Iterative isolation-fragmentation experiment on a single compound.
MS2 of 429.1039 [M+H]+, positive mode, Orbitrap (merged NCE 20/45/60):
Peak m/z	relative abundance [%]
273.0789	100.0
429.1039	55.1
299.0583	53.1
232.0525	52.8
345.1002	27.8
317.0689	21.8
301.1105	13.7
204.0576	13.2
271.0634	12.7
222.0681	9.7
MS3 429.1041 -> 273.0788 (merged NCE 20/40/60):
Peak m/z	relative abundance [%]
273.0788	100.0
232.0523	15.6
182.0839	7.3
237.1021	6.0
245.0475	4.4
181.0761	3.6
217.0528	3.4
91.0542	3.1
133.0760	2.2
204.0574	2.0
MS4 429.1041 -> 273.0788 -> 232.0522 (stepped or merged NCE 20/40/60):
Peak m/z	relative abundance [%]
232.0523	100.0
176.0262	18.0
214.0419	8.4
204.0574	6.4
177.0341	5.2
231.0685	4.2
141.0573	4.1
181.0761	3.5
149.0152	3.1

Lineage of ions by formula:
C22H22ClN2O3S+ -(C7H8O2S)-> C15H14ClN2O+ -(C2H3N)-> C13H11ClNO+
Question: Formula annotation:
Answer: C22H21ClN2O3S
Question: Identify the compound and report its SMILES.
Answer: CCOC(=O)C1=C(N)N(c2ccc(Cl)cc2)C2=C(C(=O)CCC2)C1c1cccs1
